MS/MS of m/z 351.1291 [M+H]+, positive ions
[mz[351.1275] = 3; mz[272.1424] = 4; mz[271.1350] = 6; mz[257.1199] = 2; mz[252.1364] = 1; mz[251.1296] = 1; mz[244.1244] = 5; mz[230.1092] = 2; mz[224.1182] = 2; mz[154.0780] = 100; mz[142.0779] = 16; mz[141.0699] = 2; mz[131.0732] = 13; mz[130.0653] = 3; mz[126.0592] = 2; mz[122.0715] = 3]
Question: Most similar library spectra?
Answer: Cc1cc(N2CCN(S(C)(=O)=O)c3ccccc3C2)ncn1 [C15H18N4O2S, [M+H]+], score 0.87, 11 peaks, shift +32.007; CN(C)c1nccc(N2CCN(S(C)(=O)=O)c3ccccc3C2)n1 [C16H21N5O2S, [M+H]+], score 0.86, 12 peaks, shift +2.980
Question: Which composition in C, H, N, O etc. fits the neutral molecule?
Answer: C16H19FN4O2S
Question: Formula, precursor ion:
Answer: C16H20FN4O2S+
Question: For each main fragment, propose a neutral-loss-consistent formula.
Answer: 271.1350 C15H16FN4+; 244.1244 C14H15FN3+; 154.0780 C7H9FN3+; 142.0779 C6H9FN3+; 130.0653 C9H8N+
Question: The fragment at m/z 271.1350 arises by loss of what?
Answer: CH4O2S
Question: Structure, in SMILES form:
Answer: Cc1nc(C)c(F)c(N2CCN(S(C)(=O)=O)c3ccccc3C2)n1
Question: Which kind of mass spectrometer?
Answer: Bruker timsTOF Pro 2
Question: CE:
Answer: 40 eV
Question: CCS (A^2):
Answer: 169.6
